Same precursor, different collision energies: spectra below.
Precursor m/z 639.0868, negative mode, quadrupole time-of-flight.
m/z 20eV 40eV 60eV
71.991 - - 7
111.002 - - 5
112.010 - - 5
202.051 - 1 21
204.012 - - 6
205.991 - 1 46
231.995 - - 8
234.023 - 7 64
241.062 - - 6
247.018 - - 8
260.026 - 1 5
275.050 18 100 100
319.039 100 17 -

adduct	[2M-H]-
fragments	319.039 C14H11N2O5S-
formula	C14H12N2O5S
smiles	O=C(NCc1nc(C(=O)O)cs1)c1ccc2c(c1)OCCO2
